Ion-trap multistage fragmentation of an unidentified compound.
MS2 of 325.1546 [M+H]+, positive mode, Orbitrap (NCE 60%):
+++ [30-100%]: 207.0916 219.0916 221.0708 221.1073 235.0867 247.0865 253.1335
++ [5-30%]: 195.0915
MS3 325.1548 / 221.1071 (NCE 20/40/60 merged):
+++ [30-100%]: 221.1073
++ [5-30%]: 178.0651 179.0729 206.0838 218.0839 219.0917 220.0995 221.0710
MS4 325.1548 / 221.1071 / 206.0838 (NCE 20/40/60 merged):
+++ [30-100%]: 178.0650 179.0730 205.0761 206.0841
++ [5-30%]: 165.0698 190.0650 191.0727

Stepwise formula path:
C19H21N2O3+, minus C4H8O3 gives C15H13N2+, minus CH3 gives C14H10N2+
Candidate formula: C19H20N2O3
Suggested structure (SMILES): c12ccccc1ccc1c(NCCOC)c(C(=O)OCC)cnc12
